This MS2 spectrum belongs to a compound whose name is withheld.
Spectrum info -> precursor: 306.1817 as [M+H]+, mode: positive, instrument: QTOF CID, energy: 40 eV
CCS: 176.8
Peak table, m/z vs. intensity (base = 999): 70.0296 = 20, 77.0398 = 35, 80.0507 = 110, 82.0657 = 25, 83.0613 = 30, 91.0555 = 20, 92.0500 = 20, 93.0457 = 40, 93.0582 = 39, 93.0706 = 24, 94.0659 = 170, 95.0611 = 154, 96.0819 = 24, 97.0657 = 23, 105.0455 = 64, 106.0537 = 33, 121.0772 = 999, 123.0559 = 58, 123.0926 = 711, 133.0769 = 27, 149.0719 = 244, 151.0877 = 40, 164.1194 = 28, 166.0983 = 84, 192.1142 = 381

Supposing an [M+H]+ ion, M works out to 306.1817 - 1.0073 = 305.1744 Da.
Filtering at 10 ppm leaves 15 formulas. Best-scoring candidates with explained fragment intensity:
C16H23N3O3 +1.6 ppm, 96%
C10H24N7O2P +5.0 ppm, 79%
C9H20FN9O2 +6.6 ppm, 90%
C14H22F3N3O +9.6 ppm, 79%
We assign C16H23N3O3, which fits the MS/MS peaks best (+1.6 ppm; RDBE = 7).
So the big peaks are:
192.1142 C10H14N3O+, loss of C6H10O2
149.0719 C8H9N2O+, loss of C8H15NO2
123.0926 C7H11N2+, loss of C9H13NO3
121.0772 C7H9N2+, loss of C9H15NO3
95.0611 C5H7N2+, loss of C11H17NO3
94.0659 C6H8N+, loss of C10H16N2O3
80.0507 C5H6N+, loss of C11H18N2O3
These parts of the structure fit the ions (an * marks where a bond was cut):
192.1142 *CC(*)NC(=O)c1c(C2CC2)cnn1C
149.0719 *C(=O)c1c(C2CC2)cnn1C
123.0926 *c1c(C2CC2)cnn1C
121.0772 *c1c(C2CC2)cnn1C
The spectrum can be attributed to 4-cyclopropyl-N-[(1R,3R)-3-hydroxy-7-oxaspiro[3.5]nonan-1-yl]-1-methyl-1H-pyrazole-5-carboxamide, C16H23N3O3, C1(O)CC(NC(=O)c2c(C3CC3)cnn2C)C12CCOCC2.
